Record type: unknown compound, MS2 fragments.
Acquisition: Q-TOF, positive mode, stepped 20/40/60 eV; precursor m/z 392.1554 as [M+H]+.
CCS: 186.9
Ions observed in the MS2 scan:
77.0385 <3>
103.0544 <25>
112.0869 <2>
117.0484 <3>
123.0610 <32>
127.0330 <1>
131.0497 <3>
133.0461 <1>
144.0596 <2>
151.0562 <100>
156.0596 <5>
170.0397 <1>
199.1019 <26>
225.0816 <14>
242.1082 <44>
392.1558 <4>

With [M+H]+ as the ion type, we get M = 392.1554 - 1.0073 = 391.1481.
Formula: C18H22FN5O2S, +0.8 ppm, RDBE 10 (one of 113 candidates at 10 ppm).
How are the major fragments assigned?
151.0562 C9H8FO+, loss of C9H15N5OS
131.0497 C9H7O+, loss of C9H16FN5OS
123.0610 C8H8F+, loss of C10H15N5O2S
103.0544 C8H7+, loss of C10H16FN5O2S
77.0385 C6H5+, loss of C12H18FN5O2S; phenyl
The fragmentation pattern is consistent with CCc1nsc(N2CCN(C(=O)NC3CCOc4c(F)cccc43)CC2)n1, formula C18H22FN5O2S.
